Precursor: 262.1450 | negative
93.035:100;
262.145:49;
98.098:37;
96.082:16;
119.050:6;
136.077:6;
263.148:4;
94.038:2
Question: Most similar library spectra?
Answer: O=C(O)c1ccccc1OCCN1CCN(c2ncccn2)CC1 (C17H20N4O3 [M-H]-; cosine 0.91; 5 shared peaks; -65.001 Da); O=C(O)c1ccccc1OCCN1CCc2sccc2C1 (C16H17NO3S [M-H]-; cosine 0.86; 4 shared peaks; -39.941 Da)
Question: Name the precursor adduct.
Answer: [M-H]-
Question: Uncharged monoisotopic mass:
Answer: 263.1521
Question: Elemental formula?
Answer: C15H21NO3
Question: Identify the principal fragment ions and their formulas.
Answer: 98.098 C6H12N-, 96.082 C6H10N-, 93.035 C6H5O-
Question: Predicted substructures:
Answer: carboxylic acid, tertiary amine, benzene ring, piperidine
Question: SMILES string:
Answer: CC1CCCCN1CCOc1ccccc1C(=O)O
Question: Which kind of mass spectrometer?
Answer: Bruker timsTOF Pro 2
Question: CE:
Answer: 20 eV
Question: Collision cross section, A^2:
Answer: 166.0
